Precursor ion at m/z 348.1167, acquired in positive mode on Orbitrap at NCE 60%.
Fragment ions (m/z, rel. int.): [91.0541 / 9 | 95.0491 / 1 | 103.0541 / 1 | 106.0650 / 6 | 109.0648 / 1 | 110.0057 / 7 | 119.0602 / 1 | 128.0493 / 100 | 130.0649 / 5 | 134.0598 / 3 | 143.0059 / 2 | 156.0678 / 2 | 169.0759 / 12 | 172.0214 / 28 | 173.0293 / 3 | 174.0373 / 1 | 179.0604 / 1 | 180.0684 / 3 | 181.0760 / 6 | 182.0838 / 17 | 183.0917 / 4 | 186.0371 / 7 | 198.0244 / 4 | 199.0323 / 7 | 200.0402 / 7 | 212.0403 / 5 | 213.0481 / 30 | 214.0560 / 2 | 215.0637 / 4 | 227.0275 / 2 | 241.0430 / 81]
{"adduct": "[M+H]+", "formula": "C20H17N3OS", "name": "3-methyl-N-(2-methylphenyl)-1-phenyl-1H-thieno[2,3-c]pyrazole-5-carboxamide", "smiles": "Cc1ccccc1NC(=O)c1cc2c(C)nn(-c3ccccc3)c2s1"}
